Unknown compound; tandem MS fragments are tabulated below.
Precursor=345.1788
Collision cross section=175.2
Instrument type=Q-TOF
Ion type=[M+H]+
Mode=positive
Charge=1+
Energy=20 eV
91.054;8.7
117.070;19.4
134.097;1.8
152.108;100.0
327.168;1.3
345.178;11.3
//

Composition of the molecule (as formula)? C17H23F3N2O2. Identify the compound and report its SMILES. C(F)(F)(F)C1CCCC(NC(=O)NC(CO)Cc2ccccc2)C1.
